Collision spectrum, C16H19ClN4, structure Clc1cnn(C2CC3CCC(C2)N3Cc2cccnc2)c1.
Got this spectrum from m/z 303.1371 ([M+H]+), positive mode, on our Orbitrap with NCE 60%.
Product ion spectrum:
(65.038, 6)(C5H5+)  (67.054, 3)(C5H7+)  (68.049, 2)(C4H6N+)
(70.065, 2)(C4H8N+)  (92.049, 100)(C6H6N+)  (110.060, 2)
(201.139, 24)(C13H17N2+)
